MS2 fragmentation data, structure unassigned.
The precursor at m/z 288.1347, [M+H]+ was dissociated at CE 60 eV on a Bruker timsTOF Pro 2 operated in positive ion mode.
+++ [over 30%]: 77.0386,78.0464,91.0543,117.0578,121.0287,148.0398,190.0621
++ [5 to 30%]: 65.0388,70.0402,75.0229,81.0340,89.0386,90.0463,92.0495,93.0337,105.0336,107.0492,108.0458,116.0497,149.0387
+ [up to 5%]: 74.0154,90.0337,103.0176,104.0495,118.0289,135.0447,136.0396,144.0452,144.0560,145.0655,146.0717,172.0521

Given [M+H]+, one obtains M = 288.1347 - 1.0073 = 287.1274 Da.
Candidates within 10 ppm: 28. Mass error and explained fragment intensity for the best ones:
C8H17N9OS -0.9 ppm, 97%
C15H17N3O3 +1.5 ppm, 99%
C8H14FN9O2 +6.9 ppm, 100%
Tie-break: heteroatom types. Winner C15H17N3O3 (+1.5 ppm, RDBE 9); runner-up C8H14FN9O2 needs more element kinds.
Main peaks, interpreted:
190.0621 C9H8N3O2+, loss of C6H10O
121.0287 C7H5O2+, loss of C8H13N3O
105.0336 C7H5O+, loss of C8H13N3O2; benzoyl
91.0543 C7H7+, loss of C8H11N3O3
78.0464 C6H6+, loss of C9H12N3O3
77.0386 C6H5+, loss of C9H13N3O3; phenyl
65.0388 C5H5+, loss of C10H13N3O3
Structure: CC1(COC(=O)c2ccc(-n3ccnn3)cc2)CCCO1 (C15H17N3O3).
